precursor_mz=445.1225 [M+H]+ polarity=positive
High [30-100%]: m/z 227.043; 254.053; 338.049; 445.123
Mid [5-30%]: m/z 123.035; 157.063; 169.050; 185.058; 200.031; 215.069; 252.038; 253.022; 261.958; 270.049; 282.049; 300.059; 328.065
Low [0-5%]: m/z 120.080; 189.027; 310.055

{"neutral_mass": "444.1158", "candidate_formulas": "C18H26ClN4O3PS (+0.1 ppm), C20H15F3N6O3 (-1.2 ppm), C15H23F6O6P (+3.6 ppm); 157 CHNOPSFCl formulas within 5 ppm", "formula": "C20H15F3N6O3", "smiles": "CN(C(=O)Cn1cnc2c(nnn2-c2ccc(OC(F)(F)F)cc2)c1=O)c1ccccc1", "instrument": "Orbitrap ID-X", "collision_energy": "stepped or merged NCE 20/30/45/60"}
